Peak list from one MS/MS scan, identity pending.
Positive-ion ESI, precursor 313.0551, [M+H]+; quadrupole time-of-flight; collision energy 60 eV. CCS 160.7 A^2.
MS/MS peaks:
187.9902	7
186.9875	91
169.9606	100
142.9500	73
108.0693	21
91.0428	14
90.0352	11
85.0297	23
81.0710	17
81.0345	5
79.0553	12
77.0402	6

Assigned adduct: [M+H]+. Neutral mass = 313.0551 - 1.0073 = 312.0478 Da.
Allowing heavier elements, C13H17BrN2O2 fits at +1.5 ppm (RDBE 6).
Consistent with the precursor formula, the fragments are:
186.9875 C6H8BrN2+, loss of C7H10O2
169.9606 C6H5BrN+, loss of C7H13NO2
108.0693 C6H8N2+, loss of C7H10BrO2
91.0428 C6H5N+, loss of C7H13BrNO2
85.0297 C4H5O2+, loss of C9H13BrN2
81.0710 C6H9+, loss of C7H9BrN2O2
79.0553 C6H7+, loss of C7H11BrN2O2
Observed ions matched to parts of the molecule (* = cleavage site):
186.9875 *Nc1ccc(Br)c(C)n1
169.9606 *c1ccc(Br)c(C)n1
108.0693 *Nc1ccc(*)c(C)n1
91.0428 *c1ccc(*)c(C)n1
It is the C13H17BrN2O2 compound drawn as Cc1nc(NC(=O)CCC2CCCO2)ccc1Br.
